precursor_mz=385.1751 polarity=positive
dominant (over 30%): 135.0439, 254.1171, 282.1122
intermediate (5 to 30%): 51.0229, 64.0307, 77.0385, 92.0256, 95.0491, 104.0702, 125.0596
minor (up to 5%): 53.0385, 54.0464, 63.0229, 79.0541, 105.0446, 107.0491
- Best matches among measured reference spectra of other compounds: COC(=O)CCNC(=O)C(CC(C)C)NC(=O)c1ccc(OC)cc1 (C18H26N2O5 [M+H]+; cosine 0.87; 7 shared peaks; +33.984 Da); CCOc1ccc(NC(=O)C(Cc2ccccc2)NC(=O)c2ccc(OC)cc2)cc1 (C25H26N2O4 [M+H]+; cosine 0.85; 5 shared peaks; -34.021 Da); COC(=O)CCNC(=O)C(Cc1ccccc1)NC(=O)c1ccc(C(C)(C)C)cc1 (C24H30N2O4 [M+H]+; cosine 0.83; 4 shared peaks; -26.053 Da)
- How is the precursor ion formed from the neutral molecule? [M+H]+
- Neutral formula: C21H24N2O5
- Suggested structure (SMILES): COC(=O)CCNC(=O)C(Cc1ccccc1)NC(=O)c1ccc(OC)cc1
- Instrument: Orbitrap ID-X, MSn scans merged into one pseudo-MS2
- Energy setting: NCE 15/20/40/60 merged
